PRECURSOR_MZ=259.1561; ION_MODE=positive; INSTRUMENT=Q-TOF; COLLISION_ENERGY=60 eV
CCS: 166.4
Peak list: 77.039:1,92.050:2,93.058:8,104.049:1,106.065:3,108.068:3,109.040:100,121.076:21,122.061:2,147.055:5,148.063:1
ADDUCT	[M+H]+
FORMULA	C14H18N4O
SMILES	c1(C(=O)Nc2cccc(N(C)CC)c2)cc(C)n[nH]1
NAME	N-{3-[ethyl(methyl)amino]phenyl}-3-methyl-1H-pyrazole-5-carboxamide
